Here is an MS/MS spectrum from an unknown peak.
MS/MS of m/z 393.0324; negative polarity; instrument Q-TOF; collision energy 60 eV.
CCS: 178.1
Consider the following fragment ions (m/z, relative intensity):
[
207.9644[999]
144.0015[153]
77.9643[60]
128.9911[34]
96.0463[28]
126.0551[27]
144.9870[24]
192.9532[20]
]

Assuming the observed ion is [M+HCOO]-, M is 393.0324 - 44.9982 = 348.0342 Da.
134 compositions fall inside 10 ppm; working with C13H14ClFN2O4S (-1.4 ppm; RDBE 7).
Annotated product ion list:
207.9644 C6H4ClFNO2S-, loss of C8H11NO4
128.9911 C6H3ClF-, loss of C8H12N2O6S
77.9643 NO2S-, loss of C14H15ClFNO4
Which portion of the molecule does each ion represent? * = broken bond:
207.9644 *N(*)S(=O)(=O)c1ccc(F)c(Cl)c1
128.9911 *c1ccc(F)c(Cl)c1
Pretty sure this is O=C1NCC(O)CC12CN(S(=O)(=O)c1ccc(F)c(Cl)c1)C2 - formula checks out as C13H14ClFN2O4S.
Stereochemistry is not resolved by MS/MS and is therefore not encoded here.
